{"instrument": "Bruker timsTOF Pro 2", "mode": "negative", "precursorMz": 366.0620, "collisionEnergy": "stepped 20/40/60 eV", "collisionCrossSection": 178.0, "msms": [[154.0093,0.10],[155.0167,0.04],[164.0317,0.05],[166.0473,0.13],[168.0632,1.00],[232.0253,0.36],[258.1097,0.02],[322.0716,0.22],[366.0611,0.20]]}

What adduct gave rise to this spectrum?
[M-H]-
Formula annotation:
C17H15F2NO4S
Assigned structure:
Cc1ccc(S(=O)(=O)N2CCCc3c(F)cc(F)cc32)cc1C(=O)O
Structure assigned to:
5-[(5,7-difluoro-1,2,3,4-tetrahydroquinolin-1-yl)sulfonyl]-2-methylbenzoic acid
